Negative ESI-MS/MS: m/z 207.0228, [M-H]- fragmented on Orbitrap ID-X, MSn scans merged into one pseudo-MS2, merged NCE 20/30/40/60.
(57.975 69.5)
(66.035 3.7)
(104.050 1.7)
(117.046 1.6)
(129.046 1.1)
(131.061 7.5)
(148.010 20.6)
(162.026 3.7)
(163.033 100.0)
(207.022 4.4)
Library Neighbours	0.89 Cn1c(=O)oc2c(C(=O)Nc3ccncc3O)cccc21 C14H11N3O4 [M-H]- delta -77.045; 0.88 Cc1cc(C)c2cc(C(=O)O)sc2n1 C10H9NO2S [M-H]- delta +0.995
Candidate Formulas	C7H10FO4P (0.0 ppm), C8H10ClFO3 (-0.8 ppm), C6H6F2N2O4 (+2.5 ppm), C9H8N2O2S (-2.7 ppm), C11H9ClO2 (+4.7 ppm); 6 CHNOPSFCl formulas within 5 ppm
Formula	C9H8N2O2S
Precursor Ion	C9H7N2O2S-
Smiles	Cc1ncsc1-c1c[nH]cc1C(=O)O
